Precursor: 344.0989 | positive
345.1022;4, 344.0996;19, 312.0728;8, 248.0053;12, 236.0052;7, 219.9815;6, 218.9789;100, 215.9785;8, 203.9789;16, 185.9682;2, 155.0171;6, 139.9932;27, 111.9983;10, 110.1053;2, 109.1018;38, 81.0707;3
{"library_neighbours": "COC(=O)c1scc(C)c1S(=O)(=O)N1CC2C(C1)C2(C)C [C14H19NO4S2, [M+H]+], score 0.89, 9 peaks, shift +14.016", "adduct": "[M+H]+", "neutral_mass": "343.0912", "candidate_formulas": "C13H21ClF2NO3P (+0.2 ppm), C15H21NO4S2 (+1.2 ppm), C15H19ClFN3OS (-1.5 ppm), C9H18ClF4N3O4 (-1.7 ppm), C15H22ClN3S2 (-8.0 ppm); 80 CHNOPSFCl formulas within 10 ppm", "formula": "C15H21NO4S2", "fragments": "312.0728 C14H18NO3S2+, 248.0053 C8H10NO4S2+, 218.9789 C7H7O4S2+, 215.9785 C7H6NO3S2+, 203.9789 C6H6NO3S2+, 139.9932 C6H4O2S+, 111.9983 C5H4OS+, 109.1018 C8H13+", "neutral_losses": "CH4O (methanol) to 312.0728", "rdbe": "6", "smiles": "COC(=O)c1scc(C)c1S(=O)(=O)NCCC1=CCCCC1", "instrument": "Bruker timsTOF Pro 2", "collision_energy": "stepped 20/40/60 eV", "ccs": "243.8"}
